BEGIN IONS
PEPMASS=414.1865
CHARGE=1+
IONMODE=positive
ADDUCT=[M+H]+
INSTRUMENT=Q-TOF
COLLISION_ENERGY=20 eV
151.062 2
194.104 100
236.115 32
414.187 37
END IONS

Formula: C17H22F3N7O2
Precursor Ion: C17H23F3N7O2+
Fragments: 236.115 C10H14N5O2+
Smiles: C1(c2c(C)nn(CC(F)(F)F)c2C)COCCN1C(=O)c1nc2n(n1)CCCN2
